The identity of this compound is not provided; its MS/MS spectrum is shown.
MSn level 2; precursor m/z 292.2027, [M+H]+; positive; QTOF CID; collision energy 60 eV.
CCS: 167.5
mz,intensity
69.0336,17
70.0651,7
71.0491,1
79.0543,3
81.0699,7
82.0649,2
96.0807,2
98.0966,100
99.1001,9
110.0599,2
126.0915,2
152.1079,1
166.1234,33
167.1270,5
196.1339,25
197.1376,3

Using [M+H]+, the arithmetic 292.2027 - 1.0073 gives 291.1954 Da for M.
Formula: C16H25N3O2, +2.6 ppm, RDBE 6 (one of 9 candidates at 10 ppm).
The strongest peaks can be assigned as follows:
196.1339 C11H18NO2+, loss of C5H8N2
166.1234 C10H16NO+, loss of C6H10N2O
98.0966 C6H12N+, loss of C10H14N2O2
70.0651 C4H8N+, loss of C12H18N2O2
69.0336 C4H5O+, loss of C12H21N3O
Pretty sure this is Cc1cc(C)n(CC2CCCCN2C(=O)C2CCOC2)n1 - formula checks out as C16H25N3O2.
